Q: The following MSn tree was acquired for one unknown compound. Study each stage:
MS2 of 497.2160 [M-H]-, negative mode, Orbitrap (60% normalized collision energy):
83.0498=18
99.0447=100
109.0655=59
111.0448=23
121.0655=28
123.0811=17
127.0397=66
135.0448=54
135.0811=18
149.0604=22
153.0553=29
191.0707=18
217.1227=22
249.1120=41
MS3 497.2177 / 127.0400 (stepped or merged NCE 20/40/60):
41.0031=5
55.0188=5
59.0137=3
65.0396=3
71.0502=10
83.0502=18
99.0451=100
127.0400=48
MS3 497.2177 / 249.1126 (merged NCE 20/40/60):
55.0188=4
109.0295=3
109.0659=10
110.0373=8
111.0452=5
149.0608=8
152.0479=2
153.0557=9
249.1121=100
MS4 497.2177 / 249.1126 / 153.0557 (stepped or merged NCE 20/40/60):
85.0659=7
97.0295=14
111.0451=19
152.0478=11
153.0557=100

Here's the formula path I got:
C28H33O8-, minus C22H26O5 gives C6H7O3-
C28H33O8-, minus C14H16O4 gives C14H17O4-, minus C6H8O gives C8H9O3-
What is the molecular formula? C28H34O8. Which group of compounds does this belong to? Organoheterocyclic compounds > Dihydrofurans. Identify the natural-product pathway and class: Polyketides > Aromatic polyketides. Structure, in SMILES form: CC=CC=CC(O)=C1C(=O)C2(C)C(=O)C(C)(O)C1C(C1(C)OC(=O)C(C)=C1O)C2C(=O)CCC=CC. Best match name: Dihydrotrichotetronine. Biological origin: Trichoderma citrinoviride.
